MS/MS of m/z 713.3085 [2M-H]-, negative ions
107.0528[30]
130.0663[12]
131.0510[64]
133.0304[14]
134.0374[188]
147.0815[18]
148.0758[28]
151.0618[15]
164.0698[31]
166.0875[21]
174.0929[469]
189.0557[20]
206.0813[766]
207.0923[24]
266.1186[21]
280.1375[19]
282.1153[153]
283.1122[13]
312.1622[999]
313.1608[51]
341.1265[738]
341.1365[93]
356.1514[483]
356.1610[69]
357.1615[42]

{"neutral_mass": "357.1576", "formula": "C20H23NO5", "fragments": "356.1514 C20H22NO5-, 312.1622 C19H22NO3-, 282.1153 C17H16NO3-, 174.0929 C11H12NO-, 134.0374 C8H6O2-, 131.0510 C9H7O-", "smiles": "COc1ccc(OC)c(C(C)NC(=O)CCc2ccc(C(=O)O)cc2)c1", "instrument": "Bruker timsTOF Pro 2", "collision_energy": "60 eV", "ccs": "264.1"}
